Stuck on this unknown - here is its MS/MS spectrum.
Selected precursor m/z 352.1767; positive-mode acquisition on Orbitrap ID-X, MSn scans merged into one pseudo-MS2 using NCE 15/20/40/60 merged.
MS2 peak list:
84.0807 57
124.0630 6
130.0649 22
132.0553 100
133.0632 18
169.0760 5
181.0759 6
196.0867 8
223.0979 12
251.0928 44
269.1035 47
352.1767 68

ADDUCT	[M+H]+
FORMULA	C19H21N5O2
SMILES	O=C(c1cccc(NCc2cnc3ccnn3c2)c1)N1CCCC(O)C1
NAME	1-{3-[({pyrazolo[1,5-a]pyrimidin-6-yl}methyl)amino]benzoyl}piperidin-3-ol
